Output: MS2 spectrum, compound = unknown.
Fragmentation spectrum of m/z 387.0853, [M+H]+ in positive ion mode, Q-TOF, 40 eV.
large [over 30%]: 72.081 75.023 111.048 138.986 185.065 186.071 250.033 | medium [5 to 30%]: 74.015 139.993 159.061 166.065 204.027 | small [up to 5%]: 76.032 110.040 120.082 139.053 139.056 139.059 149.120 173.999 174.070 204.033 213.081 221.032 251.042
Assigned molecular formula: C16H19FN2O4S2
Top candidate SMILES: CCN(CC)S(=O)(=O)c1ccc(S(=O)(=O)Nc2cccc(F)c2)cc1
Any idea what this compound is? N1,N1-diethyl-N4-(3-fluorophenyl)benzene-1,4-disulfonamide
